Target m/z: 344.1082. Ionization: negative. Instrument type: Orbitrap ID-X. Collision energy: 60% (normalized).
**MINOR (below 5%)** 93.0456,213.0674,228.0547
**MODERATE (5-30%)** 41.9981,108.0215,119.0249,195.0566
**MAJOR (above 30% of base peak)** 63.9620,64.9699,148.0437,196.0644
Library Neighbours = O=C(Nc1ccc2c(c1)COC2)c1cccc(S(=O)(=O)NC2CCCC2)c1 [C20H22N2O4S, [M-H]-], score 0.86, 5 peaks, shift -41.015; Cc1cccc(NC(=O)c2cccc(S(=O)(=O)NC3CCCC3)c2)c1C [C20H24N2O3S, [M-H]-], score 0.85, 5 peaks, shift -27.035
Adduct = [M-H]-
Neutral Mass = 345.1147
Formula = C17H19N3O3S
Smiles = O=C(Nc1cccnc1)c1cccc(S(=O)(=O)N2CCCCC2)c1
